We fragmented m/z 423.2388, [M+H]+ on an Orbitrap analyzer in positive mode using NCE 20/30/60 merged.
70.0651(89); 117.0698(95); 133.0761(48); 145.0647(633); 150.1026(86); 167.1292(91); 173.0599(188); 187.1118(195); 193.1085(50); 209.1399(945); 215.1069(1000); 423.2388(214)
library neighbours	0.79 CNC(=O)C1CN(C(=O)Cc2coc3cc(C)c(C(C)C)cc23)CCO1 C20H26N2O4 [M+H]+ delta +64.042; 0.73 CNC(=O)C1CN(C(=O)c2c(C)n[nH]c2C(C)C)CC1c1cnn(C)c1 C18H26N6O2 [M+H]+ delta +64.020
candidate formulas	C24H30N4O3 (-0.6 ppm), C18H31N8O2P (+1.8 ppm), C18H35ClF4N2O2 (-1.9 ppm), C14H31ClF4N8 (+4.5 ppm); 41 CHNOPSFCl formulas within 5 ppm
formula	C24H30N4O3
fragments	215.1069 C14H15O2+, 209.1399 C10H17N4O+, 187.1118 C13H15O+, 173.0599 C11H9O2+, 145.0647 C10H9O+
groups	amide; benzene ring; piperidine; furan; pyrazole
smiles	CC(=O)Nc1cn[nH]c1C1CCCN(C(=O)Cc2coc3cc(C)c(C(C)C)cc23)C1
